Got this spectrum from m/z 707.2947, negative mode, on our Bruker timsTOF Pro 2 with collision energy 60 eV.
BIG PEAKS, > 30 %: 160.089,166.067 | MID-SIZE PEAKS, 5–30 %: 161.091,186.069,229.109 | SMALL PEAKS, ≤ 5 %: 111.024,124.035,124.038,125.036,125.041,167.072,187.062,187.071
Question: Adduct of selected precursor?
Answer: [2M-H]-
Question: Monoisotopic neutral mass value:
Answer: 354.1492
Question: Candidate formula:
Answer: C19H19FN4O2
Question: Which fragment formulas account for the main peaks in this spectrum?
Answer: 229.109 C12H13N4O-; 166.067 C9H9FNO-
Question: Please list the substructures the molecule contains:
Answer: urea; benzene ring; imidazole; aryl fluoride
Question: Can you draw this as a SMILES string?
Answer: Cc1cccc2[nH]c(CNC(=O)N3CCOc4cc(F)ccc4C3)nc12
